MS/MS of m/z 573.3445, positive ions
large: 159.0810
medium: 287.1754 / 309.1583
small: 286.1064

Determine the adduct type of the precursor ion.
[2M+H]+
Molecular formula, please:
C17H22N2O2
Major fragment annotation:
287.1754 C17H23N2O2+, 159.0810 C11H11O+
Top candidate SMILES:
O=C(NCC1(C)CCC(=O)N1)c1cccc2c1CCCC2
Which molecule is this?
N-[(2-methyl-5-oxopyrrolidin-2-yl)methyl]-5,6,7,8-tetrahydronaphthalene-1-carboxamide
Instrument:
Bruker timsTOF Pro 2
Which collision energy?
40 eV
CCS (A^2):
234.4
